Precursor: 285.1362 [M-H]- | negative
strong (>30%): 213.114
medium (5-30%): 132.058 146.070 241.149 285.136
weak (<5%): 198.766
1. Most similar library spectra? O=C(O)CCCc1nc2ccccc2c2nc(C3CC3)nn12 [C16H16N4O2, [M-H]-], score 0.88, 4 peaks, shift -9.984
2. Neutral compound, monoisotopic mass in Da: 286.1430
3. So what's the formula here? C15H18N4O2
4. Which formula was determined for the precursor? C15H17N4O2-
5. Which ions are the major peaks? 213.114 C12H13N4-
6. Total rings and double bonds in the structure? 9
7. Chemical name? 2-[2-(3,5-dimethyl-1H-pyrazol-4-yl)ethenyl]-4-(propan-2-yl)pyrimidine-5-carboxylic acid
8. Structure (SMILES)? Cc1n[nH]c(C)c1C=Cc1ncc(C(=O)O)c(C(C)C)n1
9. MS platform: Bruker timsTOF Pro 2
10. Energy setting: 20/40/60 eV combined
11. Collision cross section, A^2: 273.6
